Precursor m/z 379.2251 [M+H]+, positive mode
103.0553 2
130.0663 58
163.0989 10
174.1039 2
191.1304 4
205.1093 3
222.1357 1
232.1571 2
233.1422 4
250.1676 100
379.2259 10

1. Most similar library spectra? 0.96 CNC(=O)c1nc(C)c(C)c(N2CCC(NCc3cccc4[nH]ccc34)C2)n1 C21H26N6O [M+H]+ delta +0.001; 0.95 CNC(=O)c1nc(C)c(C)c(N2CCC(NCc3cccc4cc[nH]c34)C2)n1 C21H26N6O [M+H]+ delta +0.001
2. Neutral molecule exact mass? 378.2168
3. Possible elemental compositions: C20H30F4O2 (-1.0 ppm), C21H26N6O (+2.7 ppm), C17H31F5O3 (-4.0 ppm), C19H36Cl2N2O (-7.0 ppm); 45 CHNOPSFCl formulas within 10 ppm
4. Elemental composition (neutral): C21H26N6O
5. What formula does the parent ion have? C21H27N6O+
6. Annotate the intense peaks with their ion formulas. 250.1676 C12H20N5O+, 233.1422 C12H17N4O+, 191.1304 C10H15N4+, 163.0989 C8H11N4+, 130.0663 C9H8N+
7. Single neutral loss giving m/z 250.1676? C9H7N
8. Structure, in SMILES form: c1(C)nc(C(=O)NC)nc(N2CCC(NCc3ccc4[nH]ccc4c3)C2)c1C
9. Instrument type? Bruker timsTOF Pro 2
10. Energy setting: stepped 20/40/60 eV
11. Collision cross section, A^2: 196.6
